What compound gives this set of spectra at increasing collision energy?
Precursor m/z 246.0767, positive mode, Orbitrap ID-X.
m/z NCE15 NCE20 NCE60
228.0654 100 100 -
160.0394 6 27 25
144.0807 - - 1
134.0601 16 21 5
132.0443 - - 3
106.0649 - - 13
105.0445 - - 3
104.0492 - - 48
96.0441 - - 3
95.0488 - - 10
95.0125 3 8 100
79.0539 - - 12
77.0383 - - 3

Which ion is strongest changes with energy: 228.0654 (C13H10NO3+) at the low end, 95.0125 (C5H3O2+) at the high end.
Adduct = [M+H]+
Formula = C13H11NO4
Smiles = Cc1cccc(C(=O)O)c1NC(=O)c1ccco1
